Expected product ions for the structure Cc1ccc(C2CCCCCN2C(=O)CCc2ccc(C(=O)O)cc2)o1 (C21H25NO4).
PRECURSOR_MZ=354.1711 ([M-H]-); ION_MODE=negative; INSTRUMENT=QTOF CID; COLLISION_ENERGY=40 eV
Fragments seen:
MEDIUM, 5-30%: m/z 119.0485 [C8H7O-]	79.0565 [C6H7-]	107.0863 [C8H11-]	91.0548 [C7H7-]	266.1570 [C18H20NO-]	354.1716 [C21H24NO4-]
LARGE, above 30% of base peak: m/z 148.0776 [C9H10NO-]	149.0976 [C10H13O-]	178.1232 [C11H16NO-]
Collision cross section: 198.9
